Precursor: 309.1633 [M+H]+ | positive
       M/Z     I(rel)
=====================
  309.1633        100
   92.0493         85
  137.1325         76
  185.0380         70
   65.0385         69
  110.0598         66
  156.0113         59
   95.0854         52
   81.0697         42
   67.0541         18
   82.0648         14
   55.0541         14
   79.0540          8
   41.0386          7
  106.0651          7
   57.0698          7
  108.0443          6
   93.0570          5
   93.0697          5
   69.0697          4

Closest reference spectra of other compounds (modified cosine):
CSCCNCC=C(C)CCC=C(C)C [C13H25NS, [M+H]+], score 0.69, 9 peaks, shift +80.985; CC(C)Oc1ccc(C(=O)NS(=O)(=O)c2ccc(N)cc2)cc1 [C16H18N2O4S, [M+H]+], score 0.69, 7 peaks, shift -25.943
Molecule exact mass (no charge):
308.1558
Candidate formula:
C16H24N2O2S
Peak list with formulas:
185.0380 C7H9N2O2S+, 137.1325 C10H17+, 92.0493 C6H6N+
Which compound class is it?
Benzenoids > Benzene and substituted derivatives > Benzenesulfonamides
What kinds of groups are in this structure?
aniline nitrogen, sulfonamide, benzene ring, pyrrolidine
Write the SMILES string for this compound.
CC1(C)CC2CC(C)(CN2S(=O)(=O)c2cccc(N)c2)C1
MS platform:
Orbitrap ID-X, MSn scans merged into one pseudo-MS2
Which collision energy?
stepped or merged NCE 20/30/40/60
